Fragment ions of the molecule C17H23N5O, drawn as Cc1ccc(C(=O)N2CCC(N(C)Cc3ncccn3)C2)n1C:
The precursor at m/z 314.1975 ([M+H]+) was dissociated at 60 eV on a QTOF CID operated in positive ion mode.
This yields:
strong (>30%): 122.061 [C7H8NO+]
medium (5-30%): 67.055 [C5H7+] 77.039 [C6H5+] 94.066 [C6H8N+]
weak (<5%): 78.034 [C5H4N+] 93.058 [C6H7N+] 107.061 [C6H7N2+]
CCS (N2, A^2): 172.0
